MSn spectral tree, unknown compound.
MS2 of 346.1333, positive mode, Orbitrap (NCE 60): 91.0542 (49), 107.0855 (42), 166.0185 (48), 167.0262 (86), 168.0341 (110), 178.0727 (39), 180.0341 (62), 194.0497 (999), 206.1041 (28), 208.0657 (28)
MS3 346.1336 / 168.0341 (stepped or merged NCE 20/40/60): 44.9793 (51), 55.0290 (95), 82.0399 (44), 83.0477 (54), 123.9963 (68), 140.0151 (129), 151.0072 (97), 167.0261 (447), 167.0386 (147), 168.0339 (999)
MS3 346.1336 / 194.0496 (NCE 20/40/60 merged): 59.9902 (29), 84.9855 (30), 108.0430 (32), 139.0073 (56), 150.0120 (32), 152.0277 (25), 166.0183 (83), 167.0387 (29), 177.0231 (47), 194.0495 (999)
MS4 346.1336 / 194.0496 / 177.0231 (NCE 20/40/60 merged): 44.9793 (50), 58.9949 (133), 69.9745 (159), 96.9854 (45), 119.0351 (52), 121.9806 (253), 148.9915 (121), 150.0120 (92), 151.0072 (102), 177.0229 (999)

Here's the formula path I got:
C16H20N5O2S+, minus C11H14O2 gives C5H6N5S+
C16H20N5O2S+, minus C9H12O2 gives C7H8N5S+, minus H3N gives C7H5N4S+
Ion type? [M+H]+
What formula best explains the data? C16H19N5O2S
Suggested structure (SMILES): Cc1ccc(OCCn2c(SCCO)nc3c(N)ncnc32)cc1
